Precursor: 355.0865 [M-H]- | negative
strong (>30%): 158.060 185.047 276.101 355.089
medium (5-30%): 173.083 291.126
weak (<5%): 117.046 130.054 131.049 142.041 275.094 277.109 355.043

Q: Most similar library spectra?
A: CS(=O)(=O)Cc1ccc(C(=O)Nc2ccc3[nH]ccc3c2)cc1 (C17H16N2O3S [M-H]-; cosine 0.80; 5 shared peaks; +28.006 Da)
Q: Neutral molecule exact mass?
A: 356.0943
Q: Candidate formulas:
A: C17H16N4O3S (-1.5 ppm), C14H14F2N4O5 (+1.5 ppm), C12H22ClF4O3P (+1.8 ppm), C10H19ClFN6O3P (+2.5 ppm), C14H17FN4O4S (-4.7 ppm); 56 CHNOPSFCl formulas within 5 ppm
Q: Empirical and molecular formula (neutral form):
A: C17H16N4O3S
Q: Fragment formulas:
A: 277.109 C16H13N4O-; 276.101 C16H12N4O-; 185.047 C9H5N4O-
Q: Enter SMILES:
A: CS(=O)(=O)Cc1ccc(C(=O)Nc2cccc(-c3ncn[nH]3)c2)cc1
Q: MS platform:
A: Orbitrap ID-X
Q: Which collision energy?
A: merged NCE 20/45/60
